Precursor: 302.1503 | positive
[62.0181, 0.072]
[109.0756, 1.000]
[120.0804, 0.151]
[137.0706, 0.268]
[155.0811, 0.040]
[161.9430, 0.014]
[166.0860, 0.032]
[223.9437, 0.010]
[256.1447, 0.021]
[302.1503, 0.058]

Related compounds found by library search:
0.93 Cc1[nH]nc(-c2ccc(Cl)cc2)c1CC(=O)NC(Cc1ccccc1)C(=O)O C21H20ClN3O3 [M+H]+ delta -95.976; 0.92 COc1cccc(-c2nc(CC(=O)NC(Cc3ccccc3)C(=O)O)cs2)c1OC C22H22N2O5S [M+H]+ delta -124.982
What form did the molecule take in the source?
[M+H]+
Monoisotopic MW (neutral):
301.1426
Possible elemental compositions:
C8H21ClFN7O2 (+0.3 ppm), C16H19N3O3 (+1.3 ppm), C13H23ClF3NO (+3.3 ppm), C8H23N5O5S (+3.4 ppm), C10H20N7O2P (+4.7 ppm); 16 CHNOPSFCl formulas within 5 ppm
What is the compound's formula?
C16H19N3O3
Ring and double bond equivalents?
9
2D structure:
Cc1n[nH]c(C)c1CC(=O)NC(Cc1ccccc1)C(=O)O
Which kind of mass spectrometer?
Orbitrap ID-X
Energy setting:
NCE 30
